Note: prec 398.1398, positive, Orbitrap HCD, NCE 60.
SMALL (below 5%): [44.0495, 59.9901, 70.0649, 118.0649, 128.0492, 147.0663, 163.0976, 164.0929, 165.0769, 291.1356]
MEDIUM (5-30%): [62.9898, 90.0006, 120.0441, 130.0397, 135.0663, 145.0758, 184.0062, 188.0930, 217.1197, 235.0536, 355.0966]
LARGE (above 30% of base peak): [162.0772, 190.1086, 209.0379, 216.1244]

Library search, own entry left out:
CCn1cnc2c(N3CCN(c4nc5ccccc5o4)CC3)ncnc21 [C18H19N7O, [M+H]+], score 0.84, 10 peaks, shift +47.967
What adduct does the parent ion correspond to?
[M+H]+
Possible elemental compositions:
C18H19N7O2S (+1.1 ppm), C9H23Cl2F2N9O2 (+1.4 ppm), C15H17F6N5O (-3.0 ppm); 66 CHNOPSFCl formulas within 5 ppm
Neutral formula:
C18H19N7O2S
MS2 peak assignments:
216.1244 C11H14N5+, 209.0379 C9H9N2O2S+, 190.1086 C9H12N5+, 188.0930 C9H10N5+, 162.0772 C7H8N5+
Propose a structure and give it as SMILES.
CCn1cnc2c(N3CCN(C4=NS(=O)(=O)c5ccccc54)CC3)ncnc21
